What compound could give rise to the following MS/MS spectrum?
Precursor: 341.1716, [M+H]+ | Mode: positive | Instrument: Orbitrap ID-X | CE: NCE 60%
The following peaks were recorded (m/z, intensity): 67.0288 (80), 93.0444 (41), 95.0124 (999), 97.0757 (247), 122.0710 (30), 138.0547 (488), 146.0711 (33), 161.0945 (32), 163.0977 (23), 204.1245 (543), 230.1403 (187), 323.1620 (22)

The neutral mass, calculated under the [M+H]+ assumption, is 341.1716 - 1.0073 = 340.1643 Da.
5 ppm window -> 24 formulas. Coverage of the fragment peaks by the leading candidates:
C17H20N6O2 -1.3 ppm, 100%
C16H24N2O6 +2.6 ppm, 95%
C14H21FN6O3 -4.7 ppm, 100%
Rather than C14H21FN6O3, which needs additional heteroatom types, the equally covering C17H20N6O2 is selected (-1.3 ppm, RDBE 11).
Fragment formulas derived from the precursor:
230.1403 C12H16N5+, loss of C5H5NO2
204.1245 C10H14N5+, loss of C7H7NO2
138.0547 C7H8NO2+, loss of C10H13N5
97.0757 C5H9N2+, loss of C12H12N4O2
95.0124 C5H3O2+, loss of C12H18N6
93.0444 C5H5N2+, loss of C12H16N4O2
67.0288 C3H3N2+, loss of C14H18N4O2
Substructures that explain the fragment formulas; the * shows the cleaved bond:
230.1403 *CCNc1cc(-n2nc(C)cc2C)nc(C)n1
204.1245 *Nc1cc(-n2nc(C)cc2C)nc(C)n1
138.0547 *CCNC(=O)c1ccco1
97.0757 *n1nc(C)cc1C
In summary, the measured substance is o1cccc1C(=O)NCCNc1cc(-n2nc(C)cc2C)nc(C)n1, of composition C17H20N6O2.
